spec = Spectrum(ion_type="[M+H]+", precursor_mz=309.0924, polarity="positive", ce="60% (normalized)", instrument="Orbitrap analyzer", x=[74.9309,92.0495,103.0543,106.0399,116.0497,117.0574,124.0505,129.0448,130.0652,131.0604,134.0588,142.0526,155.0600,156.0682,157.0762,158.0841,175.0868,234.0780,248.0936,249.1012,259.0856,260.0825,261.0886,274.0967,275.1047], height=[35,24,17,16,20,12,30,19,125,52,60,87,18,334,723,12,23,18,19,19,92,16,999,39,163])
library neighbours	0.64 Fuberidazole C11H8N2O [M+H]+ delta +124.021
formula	C15H12N6S
precursor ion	C15H13N6S+
fragments	157.0762 C10H9N2+; 156.0682 C10H8N2+; 142.0526 C9H6N2+; 131.0604 C8H7N2+
rdbe	13
smiles	Cc1nc2ccccc2nc1CSc1ncnc2nc[nH]c12
